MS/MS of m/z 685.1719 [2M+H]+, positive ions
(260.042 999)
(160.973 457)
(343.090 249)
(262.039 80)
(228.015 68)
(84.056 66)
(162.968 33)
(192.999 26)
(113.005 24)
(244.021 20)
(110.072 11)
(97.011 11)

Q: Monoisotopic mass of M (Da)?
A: 342.0820
Q: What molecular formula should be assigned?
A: C13H18N4O3S2
Q: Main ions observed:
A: 160.973 C5H5O2S2+; 84.056 C3H6N3+
Q: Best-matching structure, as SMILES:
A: COC1CC(c2nncn2C)N(S(=O)(=O)c2ccc(C)s2)C1
Q: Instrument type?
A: Bruker timsTOF Pro 2
Q: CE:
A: 60 eV
Q: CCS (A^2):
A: 243.8
